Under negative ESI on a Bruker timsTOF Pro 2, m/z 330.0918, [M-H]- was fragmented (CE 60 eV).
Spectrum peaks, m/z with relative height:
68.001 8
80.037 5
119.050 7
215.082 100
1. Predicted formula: C16H17N3O3S
2. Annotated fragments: 119.050 C8H7O-
3. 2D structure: NC(=O)Cc1csc(NC(=O)C2(c3ccccc3)CCCO2)n1
4. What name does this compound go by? N-[4-(carbamoylmethyl)-1,3-thiazol-2-yl]-2-phenyloxolane-2-carboxamide
